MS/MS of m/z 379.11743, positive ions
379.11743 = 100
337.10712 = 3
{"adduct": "[M+H]+", "candidate_formulas": "C22H18O6 (-0.5 ppm), C12H22ClF3N4O2S (-0.7 ppm), C13H24ClFO9 (+2.3 ppm), C15H15FN6O5 (+3.6 ppm); 71 CHNOPSFCl formulas within 5 ppm", "formula": "C22H18O6", "smiles": "CC(=O)Oc1ccc(-c2coc3cc4c(c(O)c3c2=O)C=CC(C)(C)O4)cc1", "name": "Alpinumisoflavone acetate", "instrument": "Orbitrap ID-X", "collision_energy": "20% (normalized)"}
